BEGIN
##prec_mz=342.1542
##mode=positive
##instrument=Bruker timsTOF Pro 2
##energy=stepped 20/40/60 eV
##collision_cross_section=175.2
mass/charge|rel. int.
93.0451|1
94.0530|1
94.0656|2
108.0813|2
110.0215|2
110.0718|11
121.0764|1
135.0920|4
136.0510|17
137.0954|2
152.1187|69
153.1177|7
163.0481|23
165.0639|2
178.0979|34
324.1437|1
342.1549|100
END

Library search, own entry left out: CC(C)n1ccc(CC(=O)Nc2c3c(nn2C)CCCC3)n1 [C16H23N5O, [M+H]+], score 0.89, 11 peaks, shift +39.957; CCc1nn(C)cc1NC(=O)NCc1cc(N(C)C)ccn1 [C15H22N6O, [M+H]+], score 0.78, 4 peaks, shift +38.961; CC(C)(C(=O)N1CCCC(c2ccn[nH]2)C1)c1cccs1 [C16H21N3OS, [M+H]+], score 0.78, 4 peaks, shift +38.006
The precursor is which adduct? [M+H]+
Candidate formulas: C15H18F3N5O (+1.7 ppm), C15H26F3NS2 (+3.1 ppm), C10H21F2N7O2S (+7.0 ppm), C15H24ClN5S (+8.3 ppm), C11H25Cl2N7O (-8.3 ppm); 43 CHNOPSFCl formulas within 10 ppm
Which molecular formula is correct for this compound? C15H18F3N5O
Best-matching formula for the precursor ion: C15H19F3N5O+
Can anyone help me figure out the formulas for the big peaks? 178.0979 C9H12N3O+; 163.0481 C6H6F3N2+; 152.1187 C8H14N3+
Give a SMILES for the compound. Cn1nc2c(c1NC(=O)Cc1ccn(CC(F)(F)F)n1)CCCC2
Proposed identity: N-(2-methyl-4,5,6,7-tetrahydro-2H-indazol-3-yl)-2-[1-(2,2,2-trifluoroethyl)-1H-pyrazol-3-yl]acetamide
